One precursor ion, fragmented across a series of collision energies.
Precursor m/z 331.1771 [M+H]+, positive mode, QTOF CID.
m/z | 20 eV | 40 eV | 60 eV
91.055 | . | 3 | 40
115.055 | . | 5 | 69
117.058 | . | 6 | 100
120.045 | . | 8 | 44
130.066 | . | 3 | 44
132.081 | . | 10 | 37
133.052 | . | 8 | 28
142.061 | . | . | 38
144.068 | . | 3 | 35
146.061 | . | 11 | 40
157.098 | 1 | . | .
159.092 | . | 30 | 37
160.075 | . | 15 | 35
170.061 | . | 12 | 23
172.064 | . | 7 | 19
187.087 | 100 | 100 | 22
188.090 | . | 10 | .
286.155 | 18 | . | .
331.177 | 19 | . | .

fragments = 286.155 C16H20N3O2+, 187.087 C11H11N2O+, 172.064 C10H8N2O+, 170.061 C11H8NO+, 159.092 C10H11N2+, 144.068 C9H8N2+, 133.052 C6H5N4+, 120.045 C7H6NO+
formula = C17H22N4O3
smiles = COc1ccccc1-n1nccc1CN1CC(OC)CC1C(N)=O
name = (2S,4S)-4-methoxy-1-{[1-(2-methoxyphenyl)-1H-pyrazol-5-yl]methyl}pyrrolidine-2-carboxamide
